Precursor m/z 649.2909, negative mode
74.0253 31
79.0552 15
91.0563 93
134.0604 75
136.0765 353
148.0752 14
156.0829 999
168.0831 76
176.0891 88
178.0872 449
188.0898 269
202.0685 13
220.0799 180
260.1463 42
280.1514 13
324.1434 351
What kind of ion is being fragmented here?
[2M-H]-
Formula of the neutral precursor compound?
C17H21F2NO3
For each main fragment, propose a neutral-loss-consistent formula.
188.0898 C9H12F2NO-; 178.0872 C10H12NO2-; 176.0891 C8H12F2NO-; 168.0831 C9H11FNO-; 156.0829 C8H11FNO-; 136.0765 C8H10NO-; 74.0253 C2H4NO2-
Telltale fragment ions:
74.0253 = glycinate
Can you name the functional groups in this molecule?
carboxylic acid, amide, benzene ring
Connectivity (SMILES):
O=C(O)CN(CCc1ccccc1)C(=O)C1CCC(F)(F)CC1
MS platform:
Bruker timsTOF Pro 2
Which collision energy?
60 eV
Collision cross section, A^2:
253.0
